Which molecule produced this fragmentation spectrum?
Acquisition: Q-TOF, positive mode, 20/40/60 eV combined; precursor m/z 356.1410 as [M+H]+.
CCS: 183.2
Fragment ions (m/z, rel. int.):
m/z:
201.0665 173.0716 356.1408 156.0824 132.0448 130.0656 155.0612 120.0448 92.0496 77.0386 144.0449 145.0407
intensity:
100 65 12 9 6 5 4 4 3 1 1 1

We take [M+H]+, so the intact neutral weighs 356.1410 - 1.0073 = 355.1337 Da.
Mass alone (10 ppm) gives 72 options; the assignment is C19H18FN3O3, error +1.4 ppm, RDBE 12.
Observed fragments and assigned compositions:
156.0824 C8H11FNO+, loss of C11H8N2O2
132.0448 C8H6NO+, loss of C11H13FN2O2
130.0656 C9H8N+, loss of C10H11FN2O3
Structural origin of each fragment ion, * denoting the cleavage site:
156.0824 *NCCOc1ccccc1F
132.0448 *NCCOc1ccccc1*
Pretty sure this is O=C(CCc1nc2ccccc2c(=O)[nH]1)NCCOc1ccccc1F - formula checks out as C19H18FN3O3.
